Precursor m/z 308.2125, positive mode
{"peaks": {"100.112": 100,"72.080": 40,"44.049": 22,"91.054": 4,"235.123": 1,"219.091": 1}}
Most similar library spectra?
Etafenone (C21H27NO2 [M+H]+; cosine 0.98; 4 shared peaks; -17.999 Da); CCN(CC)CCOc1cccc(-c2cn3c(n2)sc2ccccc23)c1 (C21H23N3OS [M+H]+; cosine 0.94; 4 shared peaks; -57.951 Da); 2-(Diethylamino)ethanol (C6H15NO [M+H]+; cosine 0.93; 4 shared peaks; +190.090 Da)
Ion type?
[M+H]+
Formulas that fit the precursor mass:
C20H25N3 (+1.2 ppm), C10H23F2N9 (+2.5 ppm), C12H29N5O2S (+3.3 ppm), C19H30ClN (-4.7 ppm); 5 CHNOPSFCl formulas within 5 ppm
Identify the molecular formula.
C20H25N3
Note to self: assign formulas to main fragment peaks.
100.112 C6H14N+; 72.080 C4H10N+; 44.049 C2H6N+
Name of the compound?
RL4C6UA9R2
Propose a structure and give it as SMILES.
C(CN(CC)CC)n1c(Cc2ccccc2)nc2ccccc21
Instrument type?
Orbitrap ID-X
Collision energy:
NCE 60
